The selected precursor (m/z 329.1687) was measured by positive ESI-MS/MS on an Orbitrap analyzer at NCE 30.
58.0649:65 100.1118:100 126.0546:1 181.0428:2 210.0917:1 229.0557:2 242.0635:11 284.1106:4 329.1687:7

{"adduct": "[M+H]+", "neutral_mass": "328.1609", "candidate_formulas": "C19H24N2OS (+1.5 ppm), C10H25ClN6O4 (-3.5 ppm), C24H21F (-4.0 ppm); 20 CHNOPSFCl formulas within 5 ppm", "formula": "C19H24N2OS", "fragments": "284.1106 C17H18NOS+; 242.0635 C14H12NOS+; 100.1118 C6H14N+; 58.0649 C3H8N+", "neutral_losses": "C2H7N (dimethylamine or ethylamine) to 284.1106", "diagnostic_ions": "58.0649 = dimethyliminium", "groups": "methoxy; tertiary amine; aniline nitrogen; benzene ring", "smiles": "COc1ccc2c(c1)N(CC(C)CN(C)C)c1ccccc1S2", "name": "Levomepromazine"}
